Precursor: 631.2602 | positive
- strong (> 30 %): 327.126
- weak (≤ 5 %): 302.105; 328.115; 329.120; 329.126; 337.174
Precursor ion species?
[2M+Na]+
Give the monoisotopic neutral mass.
304.1358
Elemental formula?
C15H20N4OS
Which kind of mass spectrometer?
Bruker timsTOF Pro 2
CE:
20 eV
Collision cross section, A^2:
244.3
